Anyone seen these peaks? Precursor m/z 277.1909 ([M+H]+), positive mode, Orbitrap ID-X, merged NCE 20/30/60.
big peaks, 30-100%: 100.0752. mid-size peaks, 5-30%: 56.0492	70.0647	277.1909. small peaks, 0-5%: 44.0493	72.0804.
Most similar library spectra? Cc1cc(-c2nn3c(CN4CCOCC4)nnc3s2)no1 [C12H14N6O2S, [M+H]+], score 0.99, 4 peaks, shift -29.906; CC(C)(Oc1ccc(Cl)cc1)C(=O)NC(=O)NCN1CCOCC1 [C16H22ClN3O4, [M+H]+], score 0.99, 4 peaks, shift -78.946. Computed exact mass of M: 276.1838. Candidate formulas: C16H24N2O2 (-0.6 ppm), C11H25ClN6 (+2.5 ppm), C9H24N8S (-3.0 ppm), C13H25FN2O3 (-4.7 ppm). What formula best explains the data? C16H24N2O2. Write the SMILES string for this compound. CCc1c(C)[nH]c2c1C(=O)C(CN1CCOCC1)CC2. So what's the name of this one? Molindone.
